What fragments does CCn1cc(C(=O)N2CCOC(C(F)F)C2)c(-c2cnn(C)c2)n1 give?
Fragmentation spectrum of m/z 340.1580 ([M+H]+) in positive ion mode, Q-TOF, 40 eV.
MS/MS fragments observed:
74.0046/0.02,134.0356/0.02,148.0510/0.05,162.0671/0.03,
164.0528/0.02,175.0619/0.49,176.0712/0.08,203.0932/1.00
